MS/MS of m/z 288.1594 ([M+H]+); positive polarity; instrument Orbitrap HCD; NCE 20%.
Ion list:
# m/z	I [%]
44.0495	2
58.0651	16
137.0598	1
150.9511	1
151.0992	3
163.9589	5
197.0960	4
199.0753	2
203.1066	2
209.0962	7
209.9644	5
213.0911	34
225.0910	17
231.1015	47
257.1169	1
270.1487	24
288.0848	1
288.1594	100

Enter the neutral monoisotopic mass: 287.1521
Give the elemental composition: C17H21NO3
Precursor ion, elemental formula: C17H22NO3+
Neutral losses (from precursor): H2O (water) to 270.1487
Assigned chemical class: Galanthamine-type amaryllidaceae alkaloids
NPClassifier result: Alkaloids > Tyrosine alkaloids > Amarylidaceae alkaloids
Enter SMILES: COc1ccc2c3c1OC1CC(O)C=CC31CCN(C)C2
Proposed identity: galanthamine
Organism(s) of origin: Narcissus confusus, Lycoris sanguinea and 54 more
